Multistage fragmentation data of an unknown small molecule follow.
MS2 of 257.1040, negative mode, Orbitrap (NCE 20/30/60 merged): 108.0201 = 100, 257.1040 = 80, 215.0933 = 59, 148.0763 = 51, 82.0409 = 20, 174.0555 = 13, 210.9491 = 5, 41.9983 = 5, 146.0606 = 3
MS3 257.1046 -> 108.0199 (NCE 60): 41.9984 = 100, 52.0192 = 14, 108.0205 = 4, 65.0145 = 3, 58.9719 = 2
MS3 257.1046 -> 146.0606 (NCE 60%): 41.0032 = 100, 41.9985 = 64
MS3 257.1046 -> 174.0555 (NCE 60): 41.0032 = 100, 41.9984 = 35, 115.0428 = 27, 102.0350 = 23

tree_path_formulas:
C13H13N4O2- -(C9H11NO)-> C4H2N3O-
C13H13N4O2- -(C4H5N3O)-> C9H8NO-
C13H13N4O2- -(C3H5N3)-> C10H8NO2-
- How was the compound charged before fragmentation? [M-H]-
- Determine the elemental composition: C13H14N4O2
- Proposed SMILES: CC(=O)NC(C(=O)Nc1ccn[nH]1)c1ccccc1
